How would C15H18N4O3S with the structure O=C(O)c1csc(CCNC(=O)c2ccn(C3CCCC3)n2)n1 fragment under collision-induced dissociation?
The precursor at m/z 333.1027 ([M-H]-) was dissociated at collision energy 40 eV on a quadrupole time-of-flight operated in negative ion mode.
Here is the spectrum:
> 30 %: 202.0981. 5–30 %: 178.0986 [C9H12N3O-] / 135.0924 [C8H11N2-] / 134.0356 [C6H4N3O-]. ≤ 5 %: 204.1137 [C11H14N3O-] / 203.0826.
Ion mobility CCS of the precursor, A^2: 202.1
